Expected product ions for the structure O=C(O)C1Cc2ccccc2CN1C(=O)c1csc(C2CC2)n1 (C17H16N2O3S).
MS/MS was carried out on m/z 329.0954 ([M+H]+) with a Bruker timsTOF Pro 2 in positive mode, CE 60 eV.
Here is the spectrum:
152.017 : 100; 132.081 : 16; 130.066 : 45; 124.022 : 61; 123.014 : 2; 122.007 : 5; 117.058 : 9; 115.055 : 6; 105.071 : 9; 103.055 : 4; 97.011 : 60; 92.050 : 4; 84.975 : 10; 84.003 : 5; 83.991 : 3; 80.050 : 17; 77.040 : 2
